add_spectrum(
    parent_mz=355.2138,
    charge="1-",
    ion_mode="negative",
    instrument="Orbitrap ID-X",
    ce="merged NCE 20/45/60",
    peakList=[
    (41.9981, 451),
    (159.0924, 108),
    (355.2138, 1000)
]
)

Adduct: [M-H]-
Candidate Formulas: C20H28N4O2 (-0.4 ppm), C17H32ClF3N2 (+1.3 ppm), C13H28N10S (-2.3 ppm), C15H31F3N4S (-3.0 ppm); 17 CHNOPSFCl formulas within 5 ppm
Formula: C20H28N4O2
Precursor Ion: C20H27N4O2-
Groups: tertiary amine; urea; benzene ring; indole; morpholine; pyrrolidine
Smiles: O=C(NCCc1c[nH]c2ccccc12)N1CCCC1CN1CCOCC1
